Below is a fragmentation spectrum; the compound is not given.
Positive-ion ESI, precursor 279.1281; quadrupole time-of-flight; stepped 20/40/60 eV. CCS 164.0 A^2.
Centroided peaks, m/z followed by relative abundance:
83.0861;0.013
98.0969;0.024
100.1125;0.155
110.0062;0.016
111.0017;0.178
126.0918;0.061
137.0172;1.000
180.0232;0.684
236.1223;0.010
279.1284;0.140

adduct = [M+H]+
formula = C13H18N4OS
smiles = O=C(NCc1cn2ccsc2n1)N1CCCCCC1
